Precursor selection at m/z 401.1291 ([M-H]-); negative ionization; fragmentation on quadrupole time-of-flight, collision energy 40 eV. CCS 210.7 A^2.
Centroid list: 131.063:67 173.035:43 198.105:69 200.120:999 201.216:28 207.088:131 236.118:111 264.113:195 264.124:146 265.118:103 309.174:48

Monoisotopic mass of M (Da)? 402.1362. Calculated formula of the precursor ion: C19H21N4O4S-. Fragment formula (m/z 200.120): C12H14N3-. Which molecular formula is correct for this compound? C19H22N4O4S. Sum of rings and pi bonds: 11. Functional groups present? amide; sulfonamide; benzene ring; piperidine; furan; imidazole. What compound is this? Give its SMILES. CN(C)S(=O)(=O)c1cc(C(=O)N2CCCC(c3nc4ccccc4[nH]3)C2)co1.
